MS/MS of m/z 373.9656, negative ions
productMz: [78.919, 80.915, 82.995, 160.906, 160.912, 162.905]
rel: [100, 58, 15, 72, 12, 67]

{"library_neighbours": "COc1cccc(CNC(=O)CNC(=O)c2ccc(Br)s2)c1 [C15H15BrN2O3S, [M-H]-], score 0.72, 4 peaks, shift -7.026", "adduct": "[M-H]-", "neutral_mass": "374.9711", "formula": "C12H14BrN3O2S2", "fragments": "160.906 C4H2BrS-; 82.995 C4H3S-; 78.919 Br-", "smiles": "O=S(=O)(NCC1CCc2nccn2C1)c1sccc1Br", "instrument": "Bruker timsTOF Pro 2", "collision_energy": "40 eV", "ccs": "172.9"}
